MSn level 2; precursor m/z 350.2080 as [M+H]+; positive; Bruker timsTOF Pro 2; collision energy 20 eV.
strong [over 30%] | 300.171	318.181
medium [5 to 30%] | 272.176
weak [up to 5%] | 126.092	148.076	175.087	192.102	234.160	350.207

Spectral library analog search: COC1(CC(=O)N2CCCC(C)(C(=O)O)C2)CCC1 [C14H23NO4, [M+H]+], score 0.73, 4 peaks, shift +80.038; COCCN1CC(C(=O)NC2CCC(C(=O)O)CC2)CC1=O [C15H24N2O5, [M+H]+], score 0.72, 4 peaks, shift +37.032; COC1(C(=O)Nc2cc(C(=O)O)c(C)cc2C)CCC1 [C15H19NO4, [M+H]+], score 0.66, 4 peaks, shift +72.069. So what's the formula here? C18H27N3O4. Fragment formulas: 318.181 C17H24N3O3+, 300.171 C17H22N3O2+, 272.176 C16H22N3O+, 192.102 C11H14NO2+, 126.092 C7H12NO+. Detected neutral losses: CH4O (methanol) to 318.181. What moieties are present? amide; alcohol; methoxy; piperidine. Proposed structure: C=CC(O)C(=O)N1CCC(Cc2nc(C3(OC)CCCC3)no2)CC1.
